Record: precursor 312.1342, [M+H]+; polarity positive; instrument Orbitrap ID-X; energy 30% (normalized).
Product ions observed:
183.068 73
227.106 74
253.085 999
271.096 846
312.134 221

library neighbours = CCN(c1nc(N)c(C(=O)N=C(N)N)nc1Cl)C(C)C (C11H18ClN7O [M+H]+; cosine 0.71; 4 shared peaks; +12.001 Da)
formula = C12H18ClN7O
precursor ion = C12H19ClN7O+
fragments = 253.085 C11H14ClN4O+; 227.106 C10H16ClN4+
smiles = n1c(Cl)c(N2CCCCCC2)nc(N)c1C(=O)N=C(N)N
name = n,n-hexamethyleneamiloride
